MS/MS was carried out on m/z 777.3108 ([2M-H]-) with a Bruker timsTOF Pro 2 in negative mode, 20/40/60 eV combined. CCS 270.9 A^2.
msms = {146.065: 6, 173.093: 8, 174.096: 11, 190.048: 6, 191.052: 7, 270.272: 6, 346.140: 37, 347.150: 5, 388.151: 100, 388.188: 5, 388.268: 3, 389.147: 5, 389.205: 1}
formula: C19H23N3O6
smiles: CC(=O)N(CC(=O)O)CC1CN(C(=O)CN2Cc3ccccc3C2=O)CCO1
